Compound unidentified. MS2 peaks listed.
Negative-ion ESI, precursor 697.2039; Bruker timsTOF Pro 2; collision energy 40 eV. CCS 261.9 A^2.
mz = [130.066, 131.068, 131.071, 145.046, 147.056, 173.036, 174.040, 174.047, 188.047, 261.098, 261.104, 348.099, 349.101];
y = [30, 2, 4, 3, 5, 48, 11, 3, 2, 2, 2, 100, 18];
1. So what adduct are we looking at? [2M-H]-
2. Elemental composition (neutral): C19H15N3O4
3. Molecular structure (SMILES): O=C(NC1(C(=O)O)Cc2ccccc2C1)c1n[nH]c(=O)c2ccccc12
4. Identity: 2-(4-oxo-3,4-dihydrophthalazine-1-amido)-2,3-dihydro-1H-indene-2-carboxylic acid
